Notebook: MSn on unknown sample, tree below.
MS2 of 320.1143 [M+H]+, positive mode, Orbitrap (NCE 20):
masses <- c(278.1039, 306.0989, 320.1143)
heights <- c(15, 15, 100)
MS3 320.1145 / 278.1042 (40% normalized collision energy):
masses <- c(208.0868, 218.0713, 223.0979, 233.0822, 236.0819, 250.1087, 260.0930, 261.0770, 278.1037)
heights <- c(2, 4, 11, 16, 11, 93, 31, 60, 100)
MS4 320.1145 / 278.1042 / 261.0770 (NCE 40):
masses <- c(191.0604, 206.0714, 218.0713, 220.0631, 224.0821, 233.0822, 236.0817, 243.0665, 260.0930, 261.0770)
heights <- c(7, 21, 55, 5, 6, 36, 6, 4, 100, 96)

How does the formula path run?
C17H14N5O2+, minus C2H2O gives C15H12N5O+, minus H3N gives C15H9N4O+
Question: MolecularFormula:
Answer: C17H13N5O2
Question: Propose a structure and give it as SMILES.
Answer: c1cc(-c2nc(C(=O)OC)cc3c2[nH]c2ccccc23)nc(N)n1
